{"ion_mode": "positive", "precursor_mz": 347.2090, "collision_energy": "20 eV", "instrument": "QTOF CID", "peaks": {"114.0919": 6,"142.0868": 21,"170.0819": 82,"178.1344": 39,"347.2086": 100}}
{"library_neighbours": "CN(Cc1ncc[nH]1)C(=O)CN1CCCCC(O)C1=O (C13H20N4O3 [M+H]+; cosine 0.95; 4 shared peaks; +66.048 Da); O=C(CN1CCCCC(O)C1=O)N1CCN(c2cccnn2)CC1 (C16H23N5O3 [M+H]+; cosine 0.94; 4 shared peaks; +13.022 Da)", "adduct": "[M+H]+", "formula": "C18H26N4O3", "smiles": "Cc1ccnc(N2CCN(C(=O)CN3CCCCC(O)C3=O)CC2)c1"}
